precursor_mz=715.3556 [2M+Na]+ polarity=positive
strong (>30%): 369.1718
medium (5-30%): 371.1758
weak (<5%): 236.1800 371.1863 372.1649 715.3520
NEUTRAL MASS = 346.1827
FORMULA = C18H26N4OS
PRECURSOR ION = C36H52N8NaO2S2+
SMILES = Cc1cnc(C2CCCN(C(=O)c3cc(C(C)(C)C)nn3C)C2)s1
INSTRUMENT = Bruker timsTOF Pro 2
COLLISION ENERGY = 20 eV
CCS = 271.9
